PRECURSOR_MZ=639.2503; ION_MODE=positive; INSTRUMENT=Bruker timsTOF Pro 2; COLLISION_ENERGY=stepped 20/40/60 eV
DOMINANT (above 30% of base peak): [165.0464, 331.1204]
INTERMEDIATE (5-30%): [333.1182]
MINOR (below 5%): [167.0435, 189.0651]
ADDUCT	[2M+Na]+
FORMULA	C14H20N4O2S
FRAGMENTS	165.0464 C6H10N2NaS+
SMILES	Cc1cnc(CCNC(=O)Nc2cc(C(C)(C)C)on2)s1
